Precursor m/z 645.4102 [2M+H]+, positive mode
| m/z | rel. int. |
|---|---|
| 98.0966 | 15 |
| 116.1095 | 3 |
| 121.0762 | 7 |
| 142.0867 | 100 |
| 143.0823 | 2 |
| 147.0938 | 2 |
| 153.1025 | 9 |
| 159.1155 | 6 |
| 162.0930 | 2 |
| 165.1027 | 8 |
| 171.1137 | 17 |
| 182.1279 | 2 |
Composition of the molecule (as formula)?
C16H26N4O3
What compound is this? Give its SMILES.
CC(O)C1CCCN1C(=O)NCC1CCCOC1c1cn[nH]c1
MS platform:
Bruker timsTOF Pro 2
Which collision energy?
60 eV
Collision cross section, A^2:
259.7
